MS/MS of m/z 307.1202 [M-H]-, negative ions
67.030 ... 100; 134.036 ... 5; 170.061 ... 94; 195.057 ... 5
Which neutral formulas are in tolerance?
C17H16N4O2 (+0.5 ppm), C12H16F4N4O (+4.7 ppm), C10H21FN6S2 (+7.0 ppm), C9H17FN6O5 (+9.8 ppm); 36 CHNOPSFCl formulas within 10 ppm
Anyone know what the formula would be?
C17H16N4O2
Determine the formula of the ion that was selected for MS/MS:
C17H15N4O2-
Which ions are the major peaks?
195.057 C12H7N2O-; 170.061 C11H8NO-; 67.030 C3H3N2-
Inferred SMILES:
O=C(NCCn1ccnc1)c1ccc(-c2ccccc2)[nH]c1=O
Instrument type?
Bruker timsTOF Pro 2
Collision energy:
60 eV
CCS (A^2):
179.8
